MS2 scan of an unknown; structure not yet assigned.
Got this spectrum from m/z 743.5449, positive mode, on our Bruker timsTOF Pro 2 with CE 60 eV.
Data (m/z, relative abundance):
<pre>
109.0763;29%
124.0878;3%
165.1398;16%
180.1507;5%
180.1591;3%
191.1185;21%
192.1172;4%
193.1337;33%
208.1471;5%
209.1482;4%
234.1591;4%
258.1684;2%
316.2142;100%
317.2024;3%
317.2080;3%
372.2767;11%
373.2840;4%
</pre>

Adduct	[2M+H]+
Formula	C21H33N5O
Groups	secondary amine, aniline nitrogen, pyridine, morpholine, pyrazole
Name	[1-(1-tert-butyl-5-methyl-1H-pyrazol-4-yl)ethyl]({[6-(2-methylmorpholin-4-yl)pyridin-3-yl]methyl})amine
Smiles	CC1CN(c2ccc(CNC(C)c3cnn(C(C)(C)C)c3C)cn2)CCO1
